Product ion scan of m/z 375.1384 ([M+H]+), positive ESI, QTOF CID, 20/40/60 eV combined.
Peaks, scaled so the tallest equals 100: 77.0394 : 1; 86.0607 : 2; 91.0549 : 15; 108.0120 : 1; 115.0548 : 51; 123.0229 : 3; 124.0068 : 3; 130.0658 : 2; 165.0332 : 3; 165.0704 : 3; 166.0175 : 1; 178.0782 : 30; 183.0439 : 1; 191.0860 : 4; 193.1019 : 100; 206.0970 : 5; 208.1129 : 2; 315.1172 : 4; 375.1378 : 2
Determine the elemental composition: C19H22N2O4S
Tentative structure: N1(S(=O)(=O)N(C)CCC(=O)O)Cc2ccccc2CC1c1ccccc1
